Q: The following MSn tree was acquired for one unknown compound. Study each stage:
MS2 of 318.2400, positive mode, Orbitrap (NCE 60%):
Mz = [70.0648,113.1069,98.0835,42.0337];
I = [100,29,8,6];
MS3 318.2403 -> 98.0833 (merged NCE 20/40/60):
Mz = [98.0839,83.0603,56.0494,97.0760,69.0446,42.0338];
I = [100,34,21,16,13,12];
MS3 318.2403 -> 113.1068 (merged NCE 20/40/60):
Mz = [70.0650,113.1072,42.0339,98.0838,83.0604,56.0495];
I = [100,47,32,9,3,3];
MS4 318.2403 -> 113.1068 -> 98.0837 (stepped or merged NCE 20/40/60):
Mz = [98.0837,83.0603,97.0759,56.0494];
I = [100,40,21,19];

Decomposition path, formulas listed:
C16H28N7+ -(C11H18N5)-> C5H10N2+
C16H28N7+ -(C10H15N5)-> C6H13N2+ -(CH3)-> C5H10N2+
- Which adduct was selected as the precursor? [M+H]+
- Give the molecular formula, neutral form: C16H27N7
- Putative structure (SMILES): CCN(CC)c1cc(C)nc2nc(CN3CCN(C)CC3)nn12
- Identified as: N,N-DIETHYL-5-METHYL-2-[(4-METHYLPIPERAZIN-1-YL)METHYL]-[1,2,4]TRIAZOLO[1,5-A]PYRIMIDIN-7-AMINE
